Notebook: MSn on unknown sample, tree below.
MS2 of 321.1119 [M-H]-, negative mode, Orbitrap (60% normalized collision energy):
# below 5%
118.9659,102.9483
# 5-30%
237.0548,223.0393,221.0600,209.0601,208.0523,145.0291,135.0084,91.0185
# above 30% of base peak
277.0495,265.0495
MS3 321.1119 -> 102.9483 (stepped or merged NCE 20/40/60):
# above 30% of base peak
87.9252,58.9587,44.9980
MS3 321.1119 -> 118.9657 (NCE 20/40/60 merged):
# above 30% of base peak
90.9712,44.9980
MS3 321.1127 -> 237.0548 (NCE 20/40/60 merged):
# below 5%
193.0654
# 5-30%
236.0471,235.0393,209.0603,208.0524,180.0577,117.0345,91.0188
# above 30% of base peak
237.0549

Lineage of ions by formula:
C20H17O4- -(C5H8O)-> C15H9O3-
Q: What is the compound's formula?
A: C20H18O4
Q: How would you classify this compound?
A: Phenylpropanoids and polyketides > Isoflavonoids > Isoflav-2-enes
Q: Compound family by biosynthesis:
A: Shikimates and Phenylpropanoids > Isoflavonoids
Q: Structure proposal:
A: CC(C)=CCc1cc(-c2coc3cc(O)ccc3c2=O)ccc1O
Q: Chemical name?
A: Neobavaisoflavone
